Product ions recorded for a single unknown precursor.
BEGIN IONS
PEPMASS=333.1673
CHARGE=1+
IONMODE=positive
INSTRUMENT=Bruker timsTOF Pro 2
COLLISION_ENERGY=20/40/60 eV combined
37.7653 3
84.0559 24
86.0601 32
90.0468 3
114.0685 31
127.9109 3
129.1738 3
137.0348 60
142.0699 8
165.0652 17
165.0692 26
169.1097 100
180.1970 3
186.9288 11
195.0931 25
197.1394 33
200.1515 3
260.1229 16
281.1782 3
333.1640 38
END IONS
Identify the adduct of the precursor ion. [M+H]+
Exact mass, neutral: 332.1597
Which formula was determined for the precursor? C15H21N6O3+
Assign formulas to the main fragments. 165.0652 C8H9N2O2+; 137.0348 C6H5N2O2+; 86.0601 C4H8NO+; 84.0559 C3H6N3+
Which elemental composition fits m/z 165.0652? C8H9N2O2+
Assign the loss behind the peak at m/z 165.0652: C7H12N4O
MolecularFormula: C15H20N6O3
RDBE: 9
Which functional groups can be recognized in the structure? urea; pyridine; morpholine
Structure, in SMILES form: c1(C2CN(C(=O)Nc3cccnc3OCC)CCO2)nncn1C
